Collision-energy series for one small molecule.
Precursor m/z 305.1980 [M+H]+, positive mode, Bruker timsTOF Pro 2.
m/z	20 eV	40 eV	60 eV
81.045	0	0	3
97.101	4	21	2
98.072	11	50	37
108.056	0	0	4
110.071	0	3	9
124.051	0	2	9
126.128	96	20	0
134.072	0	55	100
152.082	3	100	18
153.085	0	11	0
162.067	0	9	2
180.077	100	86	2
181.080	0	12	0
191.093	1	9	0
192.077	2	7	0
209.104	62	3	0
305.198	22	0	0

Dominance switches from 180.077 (C8H10N3O2+) to 134.072 (C7H8N3+) across the collision energy range.
Key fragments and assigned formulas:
209.104 C9H13N4O2+, 180.077 C8H10N3O2+, 152.082 C7H10N3O+, 134.072 C7H8N3+, 126.128 C8H16N+, 98.072 C4H8N3+, 97.101 C7H13+
Predicted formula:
C16H24N4O2
Annotated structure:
Cc1cc(NC(=O)C2CC(=O)N(C3CCCCCC3)C2)[nH]n1
